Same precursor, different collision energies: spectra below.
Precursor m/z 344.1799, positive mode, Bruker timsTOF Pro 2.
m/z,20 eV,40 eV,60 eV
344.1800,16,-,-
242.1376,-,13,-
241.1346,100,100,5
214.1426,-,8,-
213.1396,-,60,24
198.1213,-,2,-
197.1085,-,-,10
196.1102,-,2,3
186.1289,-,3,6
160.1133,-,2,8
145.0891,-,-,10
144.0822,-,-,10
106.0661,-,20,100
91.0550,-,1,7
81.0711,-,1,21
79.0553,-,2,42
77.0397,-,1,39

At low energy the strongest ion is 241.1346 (C15H17N2O+), but at high energy 106.0661 (C7H8N+) outgrows it.
1. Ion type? [M+H]+
2. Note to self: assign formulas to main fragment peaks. 241.1346 C15H17N2O+, 213.1396 C14H17N2+, 145.0891 C10H11N+, 106.0661 C7H8N+, 81.0711 C6H9+, 79.0553 C6H7+, 77.0397 C6H5+
3. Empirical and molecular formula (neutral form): C19H25N3OS
4. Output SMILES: Cc1ccc(C(=O)N2CCSCC2)cc1NC1CCCC(C#N)C1
5. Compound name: 3-{[2-methyl-5-(thiomorpholine-4-carbonyl)phenyl]amino}cyclohexane-1-carbonitrile
